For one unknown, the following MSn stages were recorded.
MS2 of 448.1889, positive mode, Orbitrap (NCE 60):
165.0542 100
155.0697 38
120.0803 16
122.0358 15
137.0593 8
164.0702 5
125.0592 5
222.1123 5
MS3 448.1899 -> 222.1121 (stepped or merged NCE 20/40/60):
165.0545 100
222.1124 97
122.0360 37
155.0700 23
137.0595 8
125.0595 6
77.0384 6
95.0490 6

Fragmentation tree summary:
C22H30N3O5S+ -(C10H14N2O2S)-> C12H16NO3+
In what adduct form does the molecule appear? [M+H]+. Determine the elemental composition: C22H29N3O5S. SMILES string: c1cccc(N2CCN(S(=O)(=O)CCCNC(=O)c3cc(OC)cc(OC)c3)CC2)c1.
